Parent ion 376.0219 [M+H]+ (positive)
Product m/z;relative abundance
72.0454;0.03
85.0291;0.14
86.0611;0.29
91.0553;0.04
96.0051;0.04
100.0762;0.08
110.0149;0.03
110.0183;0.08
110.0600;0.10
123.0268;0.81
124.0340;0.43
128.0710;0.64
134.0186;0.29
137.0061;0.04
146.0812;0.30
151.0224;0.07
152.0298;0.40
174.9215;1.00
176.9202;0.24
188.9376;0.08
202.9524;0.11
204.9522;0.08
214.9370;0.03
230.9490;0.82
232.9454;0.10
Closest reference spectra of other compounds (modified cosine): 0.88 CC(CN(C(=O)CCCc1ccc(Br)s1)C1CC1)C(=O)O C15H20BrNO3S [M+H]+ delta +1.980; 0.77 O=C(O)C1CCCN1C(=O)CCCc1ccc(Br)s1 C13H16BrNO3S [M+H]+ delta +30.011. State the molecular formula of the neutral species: C14H18BrNO4S. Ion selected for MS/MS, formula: C14H19BrNO4S+. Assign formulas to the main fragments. 230.9490 C8H8BrOS+; 174.9215 C5H4BrS+; 123.0268 C7H7S+. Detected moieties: carboxylic acid, amide, morpholine, thiophene, aryl bromide. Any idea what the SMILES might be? O=C(O)CC1CN(C(=O)CCCc2ccc(Br)s2)CCO1. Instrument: Bruker timsTOF Pro 2. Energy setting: 40 eV. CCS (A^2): 171.6.
